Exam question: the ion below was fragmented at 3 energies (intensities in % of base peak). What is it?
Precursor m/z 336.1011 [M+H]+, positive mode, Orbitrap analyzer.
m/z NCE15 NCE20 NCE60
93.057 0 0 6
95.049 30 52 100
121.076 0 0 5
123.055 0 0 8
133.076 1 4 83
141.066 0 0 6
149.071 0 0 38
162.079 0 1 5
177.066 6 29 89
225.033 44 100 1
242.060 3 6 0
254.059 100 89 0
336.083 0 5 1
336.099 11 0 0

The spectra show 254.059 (C10H12N3O3S+) as the strongest signal at low energy, with 95.049 (C6H7O+) taking its place at high energy.
- Formula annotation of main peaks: 254.059 C10H12N3O3S+; 225.033 C9H9N2O3S+; 149.071 C8H9N2O+; 133.076 C8H9N2+; 95.049 C6H7O+
- what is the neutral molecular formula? C15H17N3O4S
- Proposed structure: Cc1ccc(CNS(=O)(=O)c2ccc(-c3n[nH]c(C)c3C)o2)o1
- Putative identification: 5-(3,4-DIMETHYL-1H-PYRAZOL-5-YL)-N-[(5-METHYLFURAN-2-YL)METHYL]FURAN-2-SULFONAMIDE
